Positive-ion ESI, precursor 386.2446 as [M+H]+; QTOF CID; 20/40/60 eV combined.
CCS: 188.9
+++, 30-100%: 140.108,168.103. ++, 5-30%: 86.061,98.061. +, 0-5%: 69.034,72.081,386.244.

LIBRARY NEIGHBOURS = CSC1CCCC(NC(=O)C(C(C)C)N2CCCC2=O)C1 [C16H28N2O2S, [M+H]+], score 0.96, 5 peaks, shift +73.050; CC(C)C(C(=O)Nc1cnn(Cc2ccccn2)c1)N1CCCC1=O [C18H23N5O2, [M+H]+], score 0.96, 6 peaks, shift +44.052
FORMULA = C22H31N3O3
FRAGMENTS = 168.103 C9H14NO2+; 140.108 C8H14NO+; 98.061 C5H8NO+; 86.061 C4H8NO+
SMILES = Cc1ccccc1C(=O)NC1CCN(C(=O)C(C(C)C)N2CCCC2=O)CC1
